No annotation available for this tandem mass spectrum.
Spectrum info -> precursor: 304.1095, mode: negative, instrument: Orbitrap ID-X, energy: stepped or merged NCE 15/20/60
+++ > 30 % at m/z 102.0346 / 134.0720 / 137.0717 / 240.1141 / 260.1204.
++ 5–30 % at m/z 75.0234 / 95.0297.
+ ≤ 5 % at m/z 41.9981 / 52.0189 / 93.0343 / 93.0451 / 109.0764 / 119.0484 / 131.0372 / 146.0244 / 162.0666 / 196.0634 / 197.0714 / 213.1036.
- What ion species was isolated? [M-H]-
- Assigned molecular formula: C15H16FN3O3
- Enter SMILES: Cc1nn(C)c(C)c1C(=O)NC(C(=O)O)c1ccccc1F
